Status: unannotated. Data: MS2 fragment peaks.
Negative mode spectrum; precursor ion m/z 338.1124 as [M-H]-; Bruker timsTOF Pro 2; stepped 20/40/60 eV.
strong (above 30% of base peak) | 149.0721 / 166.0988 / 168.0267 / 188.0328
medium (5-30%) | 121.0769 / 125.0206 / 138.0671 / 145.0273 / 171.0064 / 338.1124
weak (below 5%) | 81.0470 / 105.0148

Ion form [M-H]-; neutral M computed as 338.1124 + 1.0073 = 339.1197.
The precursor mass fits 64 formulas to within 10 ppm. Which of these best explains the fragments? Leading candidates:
C16H16F3N3O2 +0.6 ppm, 100%
C9H16F3N9S -1.4 ppm, 100%
C11H14FN9O3 -2.0 ppm, 100%
C13H17F4N3O3 -2.7 ppm, 100%
C9H13F4N9O +5.2 ppm, 100%
The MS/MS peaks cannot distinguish C16H16F3N3O2 from C9H16F3N9S. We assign C16H16F3N3O2 (+0.6 ppm error, RDBE 9).
Major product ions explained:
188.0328 C8H5F3NO-, loss of C8H10N2O
171.0064 C8H2F3O-, loss of C8H13N3O
168.0267 C8H4F2NO-, loss of C8H11FN2O
166.0988 C8H12N3O-, loss of C8H3F3O
149.0721 C8H9N2O-, loss of C8H6F3NO
145.0273 C7H4F3-, loss of C9H11N3O2
121.0769 C7H9N2-, loss of C9H6F3NO2
Substructure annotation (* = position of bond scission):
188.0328 *NC(=O)Cc1cc(F)c(F)cc1F
171.0064 *C(=O)Cc1cc(F)c(F)cc1F
166.0988 *NC1(c2nc(C)c[nH]2)CCOC1
149.0721 *C1(c2nc(C)c[nH]2)CCOC1
Hence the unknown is Cc1c[nH]c(C2(NC(=O)Cc3cc(F)c(F)cc3F)CCOC2)n1, corresponding to C16H16F3N3O2.
